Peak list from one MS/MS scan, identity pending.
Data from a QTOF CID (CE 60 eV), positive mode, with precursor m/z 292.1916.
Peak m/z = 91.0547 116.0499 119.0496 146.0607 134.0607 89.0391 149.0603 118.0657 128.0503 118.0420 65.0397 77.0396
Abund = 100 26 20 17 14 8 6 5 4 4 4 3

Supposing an [M+H]+ ion, M works out to 292.1916 - 1.0073 = 291.1843 Da.
Within 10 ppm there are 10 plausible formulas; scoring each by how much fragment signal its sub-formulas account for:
C17H25NO3 +3.0 ppm, 95%
C15H22FN5 -5.5 ppm, 68%
C11H26N5O2P +6.6 ppm, 3%
C10H22FN7O2 +8.3 ppm, 3%
C12H23F2N5O -9.4 ppm, 3%
Alternative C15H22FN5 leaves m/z 149.0603 unexplained; C17H25NO3 annotates it as C9H9O2+.
Best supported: C17H25NO3, mass error +3.0 ppm, RDBE 6.
Taking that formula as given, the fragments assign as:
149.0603 C9H9O2+, loss of C8H17NO
146.0607 C9H8NO+, loss of C8H18O2
134.0607 C8H8NO+, loss of C9H18O2
128.0503 C9H6N+, loss of C8H20O3
119.0496 C8H7O+, loss of C9H19NO2
118.0657 C8H8N+, loss of C9H18O3
116.0499 C8H6N+, loss of C9H20O3
91.0547 C7H7+, loss of C10H19NO3; benzyl/tropylium
89.0391 C7H5+, loss of C10H21NO3
Identified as COCc1ccccc1C(=O)NCC1(C)CCCCC1O (molecular formula C17H25NO3).
